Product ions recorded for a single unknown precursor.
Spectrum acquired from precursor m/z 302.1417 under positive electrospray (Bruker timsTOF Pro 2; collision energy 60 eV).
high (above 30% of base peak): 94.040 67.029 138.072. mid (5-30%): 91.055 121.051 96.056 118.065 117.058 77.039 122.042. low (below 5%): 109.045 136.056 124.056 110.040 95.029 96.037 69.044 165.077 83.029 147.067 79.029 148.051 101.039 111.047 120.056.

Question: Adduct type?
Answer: [M+H]+
Question: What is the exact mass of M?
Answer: 301.1339
Question: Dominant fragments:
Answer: 138.072 C8H9FN+, 121.051 C5H5N4+, 118.065 C8H8N+, 96.056 C4H6N3+, 94.040 C4H4N3+
Question: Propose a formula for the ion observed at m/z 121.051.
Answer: C5H5N4+
Question: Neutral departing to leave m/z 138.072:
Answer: C7H8N4O
Question: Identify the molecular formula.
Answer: C15H16FN5O
Question: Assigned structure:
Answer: c1cnc(N)c(C(=O)N2CCN(c3ccccc3F)CC2)n1
Question: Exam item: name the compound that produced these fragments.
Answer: 3-[4-(2-fluorophenyl)piperazine-1-carbonyl]pyrazin-2-amine
